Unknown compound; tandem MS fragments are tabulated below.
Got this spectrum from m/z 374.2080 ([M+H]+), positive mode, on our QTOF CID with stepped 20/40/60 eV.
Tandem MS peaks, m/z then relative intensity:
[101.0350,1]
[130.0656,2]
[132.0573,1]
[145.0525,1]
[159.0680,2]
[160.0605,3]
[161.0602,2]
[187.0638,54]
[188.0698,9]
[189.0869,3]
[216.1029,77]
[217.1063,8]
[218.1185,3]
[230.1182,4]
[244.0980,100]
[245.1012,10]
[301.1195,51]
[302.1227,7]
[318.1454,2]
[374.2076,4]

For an [M+H]+ ion, the uncharged species has mass 374.2080 - 1.0073 = 373.2007 Da.
We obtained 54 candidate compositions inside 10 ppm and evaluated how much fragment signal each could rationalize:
C20H27N3O4 +1.5 ppm, 92%
C10H25F2N9O4 +2.6 ppm, 74%
C12H31N5O6S +3.3 ppm, 85%
C11H26F3N9S +6.2 ppm, 74%
Most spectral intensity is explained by C20H27N3O4; it sits at +1.5 ppm with RDBE 9.
Interpreting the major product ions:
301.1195 C16H17N2O4+, loss of C4H11N
244.0980 C14H14NO3+, loss of C6H14N2O
230.1182 C14H16NO2+, loss of C6H12N2O2
216.1029 C13H14NO2+, loss of C7H14N2O2
187.0638 C11H9NO2+, loss of C9H19N2O2
These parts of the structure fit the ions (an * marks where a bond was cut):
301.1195 *C(=O)CNC(=O)c1cc2c(OCC)cc3c(c2[nH]1)OC(C)C3
244.0980 *C(=O)c1cc2c(OCC)cc3c(c2[nH]1)OC(C)C3
216.1029 *c1cc2c(OCC)cc3c(c2[nH]1)OC(C)C3
187.0638 *Oc1cc2c(c3[nH]c(*)cc13)OC(C)C2
Solution: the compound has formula C20H27N3O4 and SMILES CCOc1cc2c(c3[nH]c(C(=O)NCC(=O)NC(C)(C)C)cc13)OC(C)C2.
